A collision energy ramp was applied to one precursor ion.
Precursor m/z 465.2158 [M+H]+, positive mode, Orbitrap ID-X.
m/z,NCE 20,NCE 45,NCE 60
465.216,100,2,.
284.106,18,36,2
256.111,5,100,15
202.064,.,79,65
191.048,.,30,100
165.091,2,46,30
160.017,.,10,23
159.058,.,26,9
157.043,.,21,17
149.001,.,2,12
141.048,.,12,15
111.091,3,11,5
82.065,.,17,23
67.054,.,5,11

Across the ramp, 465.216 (C22H33N4O5S+) is the base peak at the low end and 191.048 (C6H11N2O3S+) at the high end.
Question: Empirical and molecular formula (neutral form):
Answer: C22H32N4O5S
Question: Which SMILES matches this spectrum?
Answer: COc1ccc(CCNC(=O)C2CCN(S(=O)(=O)c3cn(C(C)C)cn3)CC2)cc1OC
Question: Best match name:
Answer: N-[2-(3,4-DIMETHOXYPHENYL)ETHYL]-1-{[1-(PROPAN-2-YL)-1H-IMIDAZOL-4-YL]SULFONYL}PIPERIDINE-4-CARBOXAMIDE
